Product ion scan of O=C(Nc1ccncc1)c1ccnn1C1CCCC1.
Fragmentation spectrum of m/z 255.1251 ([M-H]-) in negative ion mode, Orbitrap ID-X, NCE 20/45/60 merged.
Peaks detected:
41.9982  0.039 "CNO-"
67.0298  0.633 "C3H3N2-"
108.0816  0.072
119.0247  0.021 "C6H3N2O-"
187.0620  0.124 "C9H7N4O-"
255.1248  1.000 "C14H15N4O-"
